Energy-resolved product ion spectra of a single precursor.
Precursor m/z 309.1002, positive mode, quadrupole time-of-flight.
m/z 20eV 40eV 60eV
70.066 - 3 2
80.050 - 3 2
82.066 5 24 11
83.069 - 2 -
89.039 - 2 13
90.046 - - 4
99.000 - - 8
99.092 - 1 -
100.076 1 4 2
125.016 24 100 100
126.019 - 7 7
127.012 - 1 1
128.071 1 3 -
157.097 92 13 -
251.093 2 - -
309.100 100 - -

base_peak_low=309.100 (C15H18ClN2O3+); base_peak_high=125.016 (C7H6Cl+)
1. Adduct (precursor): [M+H]+
2. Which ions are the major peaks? 157.097 C7H13N2O2+; 125.016 C7H6Cl+; 89.039 C7H5+; 82.066 C5H8N+
3. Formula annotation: C15H17ClN2O3
4. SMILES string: O=C1COC2CCN(C(=O)Cc3ccccc3Cl)CC2N1
